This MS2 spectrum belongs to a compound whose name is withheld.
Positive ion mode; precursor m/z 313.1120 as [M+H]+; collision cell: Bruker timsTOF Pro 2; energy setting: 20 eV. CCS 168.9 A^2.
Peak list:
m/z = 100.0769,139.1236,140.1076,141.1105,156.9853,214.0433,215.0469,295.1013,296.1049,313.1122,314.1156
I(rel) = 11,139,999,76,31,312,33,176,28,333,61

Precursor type [M+H]+; M(neutral) = 313.1120 - 1.0073 = 312.1047 Da.
Taking C15H18ClFN2O2 from the 47 candidates at 10 ppm (+2.1 ppm error, RDBE 7).
Explaining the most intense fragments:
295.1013 C15H17ClFN2O+, loss of water (H2O)
214.0433 C10H10ClFNO+, loss of C5H9NO
156.9853 C7H3ClFO+, loss of C8H16N2O
140.1076 C8H14NO+, loss of C7H5ClFNO
139.1236 C8H15N2+, loss of C7H4ClFO2
Here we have 2-chloro-3-fluoro-N-[2-(2-oxopiperidin-1-yl)propyl]benzamide, C15H18ClFN2O2, whose SMILES is CC(CNC(=O)c1cccc(F)c1Cl)N1CCCCC1=O.
